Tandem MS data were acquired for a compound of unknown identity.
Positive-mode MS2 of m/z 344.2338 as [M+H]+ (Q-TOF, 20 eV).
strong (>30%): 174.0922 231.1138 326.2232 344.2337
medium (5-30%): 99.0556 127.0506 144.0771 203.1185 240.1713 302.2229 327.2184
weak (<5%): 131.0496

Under [M+H]+, neutral M equals 344.2338 - 1.0073 = 343.2265 Da.
Searched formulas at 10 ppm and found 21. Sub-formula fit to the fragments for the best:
C12H31ClFN7O +0.8 ppm, 49%
C11H31FN7O2P +1.3 ppm, 76%
C20H29N3O2 +1.6 ppm, 92%
C10H27F2N9O2 +2.8 ppm, 74%
C15H30ClN7 +4.1 ppm, 67%
Assigned: C20H29N3O2; ppm error +1.6; rings + double bonds 8.
Interpretation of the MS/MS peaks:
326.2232 C20H28N3O+, loss of water (H2O)
240.1713 C12H22N3O2+, loss of C8H8
231.1138 C13H15N2O2+, loss of C7H15N
203.1185 C12H15N2O+, loss of C8H15NO
174.0922 C11H12NO+, loss of C9H18N2O
127.0506 C5H7N2O2+, loss of C15H23N
99.0556 C4H7N2O+, loss of C16H23NO
The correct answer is N-cycloheptyl-2-(5-oxo-7-phenyl-1,4-diazepan-1-yl)acetamide, C20H29N3O2, SMILES C1CCCCCC1NC(=O)CN1CCNC(=O)CC1c1ccccc1.
